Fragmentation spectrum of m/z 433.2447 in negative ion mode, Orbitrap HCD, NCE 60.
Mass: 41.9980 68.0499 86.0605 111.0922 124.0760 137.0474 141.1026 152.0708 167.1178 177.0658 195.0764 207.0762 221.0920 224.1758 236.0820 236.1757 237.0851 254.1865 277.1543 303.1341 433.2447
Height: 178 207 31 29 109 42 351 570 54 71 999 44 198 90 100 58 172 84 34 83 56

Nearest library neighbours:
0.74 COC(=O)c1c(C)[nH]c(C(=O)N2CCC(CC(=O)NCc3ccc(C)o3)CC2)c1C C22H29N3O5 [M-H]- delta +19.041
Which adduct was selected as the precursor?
[M-H]-
Formula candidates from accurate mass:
C23H35FN4OS (+1.0 ppm), C22H34N4O5 (-2.2 ppm), C24H36FN2O2P (+4.9 ppm); 43 CHNOPSFCl formulas within 5 ppm
What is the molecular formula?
C22H34N4O5
Assigned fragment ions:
195.0764 C9H11N2O3-; 152.0708 C8H10NO2-; 141.1026 C7H13N2O-
Telltale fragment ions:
41.9980 = cyanate
What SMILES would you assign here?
COC(=O)c1c(C)[nH]c(C(=O)N2CCC(CC(=O)NCCN3CCOCC3)CC2)c1C
